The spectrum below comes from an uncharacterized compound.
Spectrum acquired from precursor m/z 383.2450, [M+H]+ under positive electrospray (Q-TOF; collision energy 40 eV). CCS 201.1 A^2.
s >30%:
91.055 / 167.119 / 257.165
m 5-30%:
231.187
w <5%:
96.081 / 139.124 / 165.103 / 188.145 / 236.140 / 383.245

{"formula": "C22H30N4O2", "smiles": "CCc1onc(C)c1NC(=O)N1CCC2(CCN(Cc3ccccc3)CC2)C1"}
